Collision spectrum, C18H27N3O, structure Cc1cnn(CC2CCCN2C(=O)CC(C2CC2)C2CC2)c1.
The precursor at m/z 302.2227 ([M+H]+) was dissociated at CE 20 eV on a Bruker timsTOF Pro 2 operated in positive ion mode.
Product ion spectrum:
220.1703 999
302.2229 885
166.1349 350
137.0970 89
95.0861 76
84.0813 70
192.1141 32
